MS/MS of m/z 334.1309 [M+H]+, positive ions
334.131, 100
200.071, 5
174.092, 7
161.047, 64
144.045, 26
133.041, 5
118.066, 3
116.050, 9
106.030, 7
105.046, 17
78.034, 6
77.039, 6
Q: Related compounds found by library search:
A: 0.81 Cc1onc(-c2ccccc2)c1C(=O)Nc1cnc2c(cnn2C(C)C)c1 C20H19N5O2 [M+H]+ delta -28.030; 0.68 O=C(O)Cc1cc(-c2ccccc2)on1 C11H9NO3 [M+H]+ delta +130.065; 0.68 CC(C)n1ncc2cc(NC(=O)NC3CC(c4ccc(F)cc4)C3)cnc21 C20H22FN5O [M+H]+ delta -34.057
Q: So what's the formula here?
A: C18H15N5O2
Q: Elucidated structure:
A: CCc1onc(-c2ccccc2)c1C(=O)Nc1ccc2[nH]nnc2c1
Q: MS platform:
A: Bruker timsTOF Pro 2
Q: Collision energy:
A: 20/40/60 eV combined
Q: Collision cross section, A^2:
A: 186.4
